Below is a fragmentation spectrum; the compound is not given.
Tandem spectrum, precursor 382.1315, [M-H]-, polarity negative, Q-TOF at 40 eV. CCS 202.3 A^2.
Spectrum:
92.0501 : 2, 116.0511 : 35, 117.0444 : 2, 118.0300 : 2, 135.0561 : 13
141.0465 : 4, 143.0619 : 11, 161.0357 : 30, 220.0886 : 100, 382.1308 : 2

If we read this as [M-H]-, the neutral should be 382.1315 + 1.0073 = 383.1388 Da.
Formula: C22H17N5O2, +1.4 ppm, RDBE 17 (one of 101 candidates at 10 ppm).
Interpretation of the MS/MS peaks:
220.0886 C14H10N3-, loss of C8H6N2O2
161.0357 C8H5N2O2-, loss of C14H11N3
143.0619 C9H7N2-, loss of C13H9N3O2
141.0465 C9H5N2-, loss of C13H11N3O2
135.0561 C7H7N2O-, loss of C15H9N3O
Bond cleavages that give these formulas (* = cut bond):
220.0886 *c1cn(-c2ccccc2)nc1-c1cccnc1
161.0357 *C(=O)Nc1ccc(C(N)=O)cc1
143.0619 *c1cn(-c2ccccc2)nc1*
141.0465 *c1cn(-c2ccccc2)nc1*
Match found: C22H17N5O2 / NC(=O)c1ccc(NC(=O)c2cn(-c3ccccc3)nc2-c2cccnc2)cc1
